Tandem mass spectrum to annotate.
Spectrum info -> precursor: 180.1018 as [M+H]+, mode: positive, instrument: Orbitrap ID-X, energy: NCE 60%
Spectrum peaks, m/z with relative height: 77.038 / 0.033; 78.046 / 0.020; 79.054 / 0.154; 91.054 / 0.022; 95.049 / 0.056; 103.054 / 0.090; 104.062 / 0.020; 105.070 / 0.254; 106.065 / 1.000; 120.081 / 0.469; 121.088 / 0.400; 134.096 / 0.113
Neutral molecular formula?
C10H13NO2
Output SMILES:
Cc1cccc(C)c1NCC(=O)O
